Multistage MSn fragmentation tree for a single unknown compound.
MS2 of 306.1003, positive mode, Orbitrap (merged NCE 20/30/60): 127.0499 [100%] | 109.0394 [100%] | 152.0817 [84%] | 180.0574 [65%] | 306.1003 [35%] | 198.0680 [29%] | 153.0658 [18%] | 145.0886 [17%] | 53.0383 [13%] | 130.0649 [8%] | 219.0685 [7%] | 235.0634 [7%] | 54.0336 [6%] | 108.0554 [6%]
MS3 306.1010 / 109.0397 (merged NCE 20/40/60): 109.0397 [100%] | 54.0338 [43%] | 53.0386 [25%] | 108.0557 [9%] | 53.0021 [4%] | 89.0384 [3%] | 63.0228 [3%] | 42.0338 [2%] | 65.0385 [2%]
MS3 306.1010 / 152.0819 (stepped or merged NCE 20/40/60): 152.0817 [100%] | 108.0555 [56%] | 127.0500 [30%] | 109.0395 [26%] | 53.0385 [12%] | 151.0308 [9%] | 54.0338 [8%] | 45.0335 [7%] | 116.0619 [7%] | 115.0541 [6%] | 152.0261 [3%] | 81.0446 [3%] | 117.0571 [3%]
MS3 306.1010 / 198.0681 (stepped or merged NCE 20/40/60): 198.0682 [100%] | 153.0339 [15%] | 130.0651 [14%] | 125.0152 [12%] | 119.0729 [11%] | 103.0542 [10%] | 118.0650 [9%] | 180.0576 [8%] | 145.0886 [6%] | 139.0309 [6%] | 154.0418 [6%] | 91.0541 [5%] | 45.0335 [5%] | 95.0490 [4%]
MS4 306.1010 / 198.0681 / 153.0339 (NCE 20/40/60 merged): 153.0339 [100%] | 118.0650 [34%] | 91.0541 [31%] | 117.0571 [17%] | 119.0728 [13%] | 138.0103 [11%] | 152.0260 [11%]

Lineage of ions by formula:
C15H17ClN3O2+, minus C10H12ClNO gives C5H5N2O+
C15H17ClN3O2+, minus C8H7ClO gives C7H10N3O+
C15H17ClN3O2+, minus C5H4N2O gives C10H13ClNO+, minus C2H5O gives C8H8ClN+
{"adduct": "[M+H]+", "formula": "C15H16ClN3O2", "smiles": "Cc1cc(C(=O)N2CCOC(c3ccc(Cl)cc3)C2)n[nH]1"}
